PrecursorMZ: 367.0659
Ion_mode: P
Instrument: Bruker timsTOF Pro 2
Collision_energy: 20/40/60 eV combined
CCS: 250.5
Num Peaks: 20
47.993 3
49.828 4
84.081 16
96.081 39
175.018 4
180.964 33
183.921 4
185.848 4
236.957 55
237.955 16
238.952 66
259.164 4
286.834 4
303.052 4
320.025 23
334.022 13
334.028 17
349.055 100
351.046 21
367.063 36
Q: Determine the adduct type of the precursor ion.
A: [M+H]+
Q: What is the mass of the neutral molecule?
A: 366.0579
Q: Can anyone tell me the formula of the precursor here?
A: C16H20BrN2O3+
Q: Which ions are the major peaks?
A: 349.055 C16H18BrN2O2+, 180.964 C8H6Br+, 96.081 C6H10N+
Q: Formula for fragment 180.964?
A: C8H6Br+
Q: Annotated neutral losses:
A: H2O (water) to 349.055
Q: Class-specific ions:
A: 84.081 = tetrahydropyridinium (piperidine type)
Q: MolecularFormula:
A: C16H19BrN2O3
Q: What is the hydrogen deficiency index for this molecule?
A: 8
Q: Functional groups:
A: amide, alcohol, primary amine, benzene ring, piperidine, furan, aryl bromide
Q: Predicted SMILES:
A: Cc1cc(Br)c2oc(C(=O)N3CCC(O)(CN)CC3)cc2c1
